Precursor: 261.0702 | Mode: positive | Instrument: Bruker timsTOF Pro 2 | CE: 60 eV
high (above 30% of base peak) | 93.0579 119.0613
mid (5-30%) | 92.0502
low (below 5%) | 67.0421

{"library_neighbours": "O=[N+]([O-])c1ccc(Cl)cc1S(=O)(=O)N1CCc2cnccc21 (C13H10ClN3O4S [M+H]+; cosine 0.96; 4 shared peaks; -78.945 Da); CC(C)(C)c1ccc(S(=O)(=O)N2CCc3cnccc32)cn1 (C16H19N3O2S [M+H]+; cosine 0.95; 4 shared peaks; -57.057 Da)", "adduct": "[M+H]+", "neutral_mass": "260.0619", "formula": "C13H12N2O2S", "smiles": "O=S(=O)(c1ccccc1)N1CCc2cnccc21"}
